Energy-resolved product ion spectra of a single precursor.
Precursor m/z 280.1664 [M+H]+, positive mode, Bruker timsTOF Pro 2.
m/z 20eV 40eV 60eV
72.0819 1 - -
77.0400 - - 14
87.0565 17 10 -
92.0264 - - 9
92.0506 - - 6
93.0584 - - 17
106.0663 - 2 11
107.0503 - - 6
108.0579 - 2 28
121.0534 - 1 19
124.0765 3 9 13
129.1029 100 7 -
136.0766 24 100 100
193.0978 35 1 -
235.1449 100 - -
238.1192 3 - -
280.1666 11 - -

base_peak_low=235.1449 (C13H19N2O2+); base_peak_high=136.0766 (C8H10NO+)
1. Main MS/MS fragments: 235.1449 C13H19N2O2+, 193.0978 C10H13N2O2+, 136.0766 C8H10NO+, 129.1029 C6H13N2O+, 124.0765 C7H10NO+, 121.0534 C7H7NO+, 108.0579 C5H6N3+, 106.0663 C7H8N+
2. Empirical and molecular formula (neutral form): C14H21N3O3
3. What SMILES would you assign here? C(N)(=O)CN(CC(=O)Nc1cccc(OC)c1)C(C)C
4. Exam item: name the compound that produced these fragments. 2-({[(3-methoxyphenyl)carbamoyl]methyl}(propan-2-yl)amino)acetamide
